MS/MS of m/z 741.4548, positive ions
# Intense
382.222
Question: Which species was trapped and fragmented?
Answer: [2M+Na]+
Question: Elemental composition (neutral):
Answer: C19H29N5O2
Question: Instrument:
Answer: Bruker timsTOF Pro 2
Question: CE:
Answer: 40 eV
Question: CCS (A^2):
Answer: 273.8
